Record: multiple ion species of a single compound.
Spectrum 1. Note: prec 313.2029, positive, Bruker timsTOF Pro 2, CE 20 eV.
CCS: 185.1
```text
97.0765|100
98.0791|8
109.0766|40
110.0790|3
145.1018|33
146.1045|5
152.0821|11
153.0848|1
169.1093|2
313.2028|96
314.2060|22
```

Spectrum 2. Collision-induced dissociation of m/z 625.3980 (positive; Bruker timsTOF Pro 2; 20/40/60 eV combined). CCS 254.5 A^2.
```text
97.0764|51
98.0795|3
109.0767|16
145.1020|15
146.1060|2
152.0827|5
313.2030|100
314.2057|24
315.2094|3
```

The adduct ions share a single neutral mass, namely 312.1956 from 313.2029 as [M+H]+; 312.1954 from 625.3980 as [2M+H]+.
Molecular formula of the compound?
C18H24N4O
Q: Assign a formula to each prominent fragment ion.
from the [M+H]+ precursor, 152.0821 C7H10N3O+; 145.1018 C11H13+; 109.0766 C6H9N2+; 97.0765 C5H9N2+
Can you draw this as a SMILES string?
Cc1ccc2c(c1)C(NC(=O)NCc1cnn(C)c1C)C(C)C2
Annotated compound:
1-[(1,5-dimethyl-1H-pyrazol-4-yl)methyl]-3-(2,6-dimethyl-2,3-dihydro-1H-inden-1-yl)urea
